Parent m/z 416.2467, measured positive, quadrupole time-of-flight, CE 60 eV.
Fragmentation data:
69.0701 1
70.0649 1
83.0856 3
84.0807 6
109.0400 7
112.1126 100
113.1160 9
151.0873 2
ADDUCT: [M+H]+
NEUTRAL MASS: 415.2384
FORMULA: C22H30FN5O2
FRAGMENTS: 112.1126 C7H14N+; 109.0400 C5H5N2O+; 84.0807 C5H10N+
SMILES: Cc1c(C(=O)Nc2cc(NC(=O)CN3CCCCC3C)ccc2F)cnn1C(C)C
